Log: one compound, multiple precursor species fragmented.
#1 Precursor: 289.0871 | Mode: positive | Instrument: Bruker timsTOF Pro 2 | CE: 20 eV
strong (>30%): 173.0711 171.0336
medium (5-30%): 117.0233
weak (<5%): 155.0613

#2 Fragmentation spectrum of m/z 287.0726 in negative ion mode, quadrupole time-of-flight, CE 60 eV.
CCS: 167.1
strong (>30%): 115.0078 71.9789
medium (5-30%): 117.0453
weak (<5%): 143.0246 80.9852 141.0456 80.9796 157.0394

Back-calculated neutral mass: 288.0798 from 289.0871 as [M+H]+; 288.0799 from 287.0726 as [M-H]-.
FORMULA: C12H12N6OS
FRAGMENTS: from the [M-H]- precursor, 143.0246 C8H3N2O-, 117.0453 C7H5N2-, 115.0078 C2H3N4S-
SMILES: Cn1nnnc1SCCC(=O)Nc1ccccc1C#N
